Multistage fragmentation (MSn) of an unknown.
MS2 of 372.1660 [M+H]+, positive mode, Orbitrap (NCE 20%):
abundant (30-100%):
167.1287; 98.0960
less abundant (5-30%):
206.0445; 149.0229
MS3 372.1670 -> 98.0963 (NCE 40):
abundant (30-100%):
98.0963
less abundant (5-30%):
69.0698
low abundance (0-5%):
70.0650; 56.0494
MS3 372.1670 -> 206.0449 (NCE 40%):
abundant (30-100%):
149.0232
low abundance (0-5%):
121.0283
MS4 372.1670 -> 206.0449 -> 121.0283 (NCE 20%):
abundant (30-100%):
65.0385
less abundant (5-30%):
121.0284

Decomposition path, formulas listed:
C18H22N5O4+ -(C12H10N4O4)-> C6H12N+
C18H22N5O4+ -(C8H14N4)-> C10H8NO4+ -(C3H3NO2)-> C7H5O2+
Question: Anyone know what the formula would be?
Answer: C18H21N5O4
Question: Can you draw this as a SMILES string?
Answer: O=C(NCC(=O)N1CCC(Cn2ccnn2)CC1)c1ccc2c(c1)OCO2
